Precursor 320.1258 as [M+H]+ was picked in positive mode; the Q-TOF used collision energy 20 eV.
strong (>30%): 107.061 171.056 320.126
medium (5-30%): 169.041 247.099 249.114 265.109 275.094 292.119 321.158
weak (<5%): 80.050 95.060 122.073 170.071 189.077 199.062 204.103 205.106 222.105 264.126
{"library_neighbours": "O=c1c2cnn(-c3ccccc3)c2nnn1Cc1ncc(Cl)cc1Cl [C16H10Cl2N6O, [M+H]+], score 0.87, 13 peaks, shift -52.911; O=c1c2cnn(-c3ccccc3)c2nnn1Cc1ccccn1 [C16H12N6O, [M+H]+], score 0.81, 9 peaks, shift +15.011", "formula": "C16H13N7O", "fragments": "107.061 C6H7N2+", "groups": "benzene ring; pyrazole", "smiles": "c1(-n2ncc3c(=O)n(Cc4cnc(C)cn4)nnc32)ccccc1"}
